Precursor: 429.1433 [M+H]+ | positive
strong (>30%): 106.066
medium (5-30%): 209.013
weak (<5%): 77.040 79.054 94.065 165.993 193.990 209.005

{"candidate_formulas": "C20H21ClN6O3 (-0.8 ppm), C14H26Cl2F4N4O2 (-2.0 ppm), C12H26Cl2N10OS (-6.7 ppm); 233 CHNOPSFCl formulas within 10 ppm", "formula": "C20H21ClN6O3", "fragments": "106.066 C7H8N+", "groups": "amide, methoxy, benzene ring, aryl chloride", "smiles": "n1nncn1-c1cc(OC)c(C(=O)NCc2ccc(NC(=O)C(C)C)cc2)cc1Cl", "instrument": "Bruker timsTOF Pro 2", "collision_energy": "60 eV", "ccs": "219.1"}
